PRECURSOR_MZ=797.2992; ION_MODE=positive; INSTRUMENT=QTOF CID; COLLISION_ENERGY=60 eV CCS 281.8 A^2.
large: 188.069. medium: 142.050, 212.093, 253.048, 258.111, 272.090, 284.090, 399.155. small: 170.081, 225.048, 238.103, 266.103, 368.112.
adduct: [2M+H]+
formula: C19H21F3N2O4
groups: carboxylic acid; amide; lactam; benzene ring; pyrrolidine; trifluoromethyl
smiles: CN1C(=O)CCC(C(=O)N2CCC(C(=O)O)C2)C1c1ccc(C(F)(F)F)cc1
